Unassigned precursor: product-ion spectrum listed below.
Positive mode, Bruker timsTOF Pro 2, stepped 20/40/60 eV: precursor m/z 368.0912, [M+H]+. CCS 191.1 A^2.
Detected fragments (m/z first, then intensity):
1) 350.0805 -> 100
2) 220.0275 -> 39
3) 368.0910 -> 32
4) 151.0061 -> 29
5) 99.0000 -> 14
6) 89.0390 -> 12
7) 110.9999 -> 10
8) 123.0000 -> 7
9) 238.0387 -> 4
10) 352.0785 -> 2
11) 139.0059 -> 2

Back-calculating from [M+H]+, 368.0912 - 1.0073 yields a neutral mass of 367.0839 Da.
Formula: C18H14ClN5O2, +0.9 ppm, RDBE 14 (one of 126 candidates at 10 ppm).
With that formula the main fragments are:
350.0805 C18H13ClN5O+, loss of water (H2O)
220.0275 C10H7ClN3O+, loss of C8H8N2O
110.9999 C6H4Cl+, loss of C12H11N5O2
89.0390 C7H5+, loss of C11H10ClN5O2
Which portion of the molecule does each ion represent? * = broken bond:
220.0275 *C(=O)c1nc(C)n(-c2ccc(Cl)cc2)n1
110.9999 *c1ccc(Cl)cc1
Identified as Cc1nc(C(=O)Nc2cccc3c2C(=O)NC3)nn1-c1ccc(Cl)cc1 (molecular formula C18H14ClN5O2).
